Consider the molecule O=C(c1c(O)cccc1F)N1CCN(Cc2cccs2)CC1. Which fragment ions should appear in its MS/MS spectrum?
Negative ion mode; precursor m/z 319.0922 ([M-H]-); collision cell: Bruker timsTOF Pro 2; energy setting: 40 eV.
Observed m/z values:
82.995 <74>;
91.019 <38>;
110.017 <95>;
111.025 <744>;
124.033 <999>;
160.040 <62>;
166.067 <37>;
174.056 <36>;
180.046 <176>;
181.081 <185>;
183.056 <57>;
223.088 <128>;
225.071 <42>;
229.021 <51>;
235.089 <92>;
319.092 <461>
